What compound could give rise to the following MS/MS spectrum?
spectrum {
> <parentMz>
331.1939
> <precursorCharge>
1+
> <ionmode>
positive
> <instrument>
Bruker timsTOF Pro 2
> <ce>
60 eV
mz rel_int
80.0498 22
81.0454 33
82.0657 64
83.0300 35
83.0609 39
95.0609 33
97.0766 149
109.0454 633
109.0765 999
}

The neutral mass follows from [M+H]+ as 331.1939 - 1.0073 = 330.1866 Da.
Elemental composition C18H23FN4O (+3.1 ppm, RDBE 9), picked from 28 formulas within 10 ppm.
The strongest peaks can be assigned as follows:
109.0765 C6H9N2+, loss of C12H15FN2O
109.0454 C7H6F+, loss of C11H18N4O; fluorobenzyl
97.0766 C5H9N2+, loss of C13H15FN2O
95.0609 C5H7N2+, loss of C13H17FN2O
83.0609 C4H7N2+, loss of C14H17FN2O
82.0657 C5H8N+, loss of C13H16FN3O
The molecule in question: 3-{[1-(4-fluorophenyl)cyclobutyl]methyl}-1-[2-(1-methyl-1H-pyrazol-5-yl)ethyl]urea (C18H23FN4O), SMILES Cn1nccc1CCNC(=O)NCC1(c2ccc(F)cc2)CCC1.
